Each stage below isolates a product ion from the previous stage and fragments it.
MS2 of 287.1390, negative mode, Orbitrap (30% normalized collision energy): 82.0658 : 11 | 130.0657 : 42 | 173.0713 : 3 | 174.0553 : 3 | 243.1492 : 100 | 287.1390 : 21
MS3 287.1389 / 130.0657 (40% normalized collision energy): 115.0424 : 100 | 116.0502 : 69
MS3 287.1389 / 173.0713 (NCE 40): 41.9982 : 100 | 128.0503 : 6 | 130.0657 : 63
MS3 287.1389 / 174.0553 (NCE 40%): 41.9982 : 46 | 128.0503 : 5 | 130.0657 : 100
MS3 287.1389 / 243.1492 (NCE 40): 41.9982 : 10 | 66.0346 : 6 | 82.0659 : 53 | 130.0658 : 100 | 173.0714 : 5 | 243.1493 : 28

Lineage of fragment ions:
C16H19N2O3-, minus C7H11NO3 gives C9H8N-
C16H19N2O3-, minus C6H10O2 gives C10H9N2O-
C16H19N2O3-, minus CO2 gives C15H19N2O-
ADDUCT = [M-H]-
FORMULA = C16H20N2O3
SMILES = CC(C)CC(NC(=O)c1ccc2ccn(C)c2c1)C(=O)O
